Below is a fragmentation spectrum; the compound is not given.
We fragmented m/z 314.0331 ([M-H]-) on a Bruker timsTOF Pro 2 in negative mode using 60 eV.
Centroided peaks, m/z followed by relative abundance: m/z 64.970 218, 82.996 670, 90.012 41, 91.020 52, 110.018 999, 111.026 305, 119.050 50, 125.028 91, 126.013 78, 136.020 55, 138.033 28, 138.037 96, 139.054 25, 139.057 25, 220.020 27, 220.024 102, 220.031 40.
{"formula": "C13H14FNO3S2", "groups": "sulfonamide; benzene ring; thiophene; aryl fluoride", "smiles": "CCOc1cc(S(=O)(=O)NCc2cccs2)ccc1F", "name": "3-ethoxy-4-fluoro-N-[(thiophen-2-yl)methyl]benzene-1-sulfonamide"}
